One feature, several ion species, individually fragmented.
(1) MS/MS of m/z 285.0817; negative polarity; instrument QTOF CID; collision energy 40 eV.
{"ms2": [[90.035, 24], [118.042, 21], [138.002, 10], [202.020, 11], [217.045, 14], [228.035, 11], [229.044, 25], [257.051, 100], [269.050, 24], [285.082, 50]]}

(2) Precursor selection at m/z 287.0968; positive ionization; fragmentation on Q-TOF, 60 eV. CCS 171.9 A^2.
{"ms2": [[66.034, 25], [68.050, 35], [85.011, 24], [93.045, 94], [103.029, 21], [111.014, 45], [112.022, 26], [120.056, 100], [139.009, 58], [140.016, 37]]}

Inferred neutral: 286.0890 from 285.0817 as [M-H]-; 286.0895 from 287.0968 as [M+H]+
{"formula": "C14H14N4OS", "fragments": "from the [M+H]+ precursor, 103.029 C6H3N2+; 93.045 C5H5N2+; 66.034 C4H4N+", "smiles": "CCn1nccc1C=Cc1nc(=O)c2c(C)csc2[nH]1", "name": "2-[2-(1-ethyl-1H-pyrazol-5-yl)ethenyl]-5-methyl-1H,4H-thieno[2,3-d]pyrimidin-4-one"}
